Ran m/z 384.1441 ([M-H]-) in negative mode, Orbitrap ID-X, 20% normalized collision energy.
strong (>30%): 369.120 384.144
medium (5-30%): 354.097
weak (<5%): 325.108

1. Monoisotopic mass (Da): 385.1525
2. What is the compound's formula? C21H23NO6
3. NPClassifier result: Alkaloids / Tyrosine alkaloids
4. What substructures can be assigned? amide, phenol, methoxy, benzene ring
5. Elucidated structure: COc1c(O)cc2c(c1OC)-c1ccc(OC)c(=O)cc1C(NC(C)=O)CC2
6. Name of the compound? 3-Desmethylcolchicine
